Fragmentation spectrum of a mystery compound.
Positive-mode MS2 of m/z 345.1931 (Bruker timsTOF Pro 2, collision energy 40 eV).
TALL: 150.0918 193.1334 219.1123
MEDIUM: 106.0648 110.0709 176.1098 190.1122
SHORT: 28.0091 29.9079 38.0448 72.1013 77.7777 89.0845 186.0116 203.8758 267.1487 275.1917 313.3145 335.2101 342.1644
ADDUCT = [M+H]+
NEUTRAL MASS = 344.1848
FORMULA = C18H24N4O3
SMILES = N(Cc1c(C)noc1C)C(=O)N1CCN(c2cccc(OC)c2)CC1
